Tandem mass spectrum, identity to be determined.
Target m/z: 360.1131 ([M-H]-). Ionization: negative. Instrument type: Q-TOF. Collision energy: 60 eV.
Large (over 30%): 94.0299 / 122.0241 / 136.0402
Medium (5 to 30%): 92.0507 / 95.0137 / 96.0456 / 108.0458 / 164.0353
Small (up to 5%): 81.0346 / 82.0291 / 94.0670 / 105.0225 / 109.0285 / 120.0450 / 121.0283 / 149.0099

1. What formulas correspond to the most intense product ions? 164.0353 C8H6NO3-; 136.0402 C7H6NO2-; 122.0241 C6H4NO2-; 108.0458 C6H6NO-; 96.0456 C5H6NO-; 95.0137 C5H3O2-; 94.0299 C5H4NO-; 92.0507 C6H6N-
2. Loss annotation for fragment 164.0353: C10H13ClN2
3. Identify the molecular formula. C18H20ClN3O3
4. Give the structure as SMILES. Cc1cc(O)cc(=O)n1CC(=O)N1CCN(c2cccc(Cl)c2)CC1
